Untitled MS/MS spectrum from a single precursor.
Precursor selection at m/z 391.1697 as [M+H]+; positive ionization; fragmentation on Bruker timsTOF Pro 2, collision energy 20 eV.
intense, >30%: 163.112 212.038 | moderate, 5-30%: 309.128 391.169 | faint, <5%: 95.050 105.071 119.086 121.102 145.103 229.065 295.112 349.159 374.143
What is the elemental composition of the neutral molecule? C20H26N2O4S. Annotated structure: Cc1ccc(C2CCCCCN2C(=O)c2cc(S(N)(=O)=O)cc(C)c2C)o1.
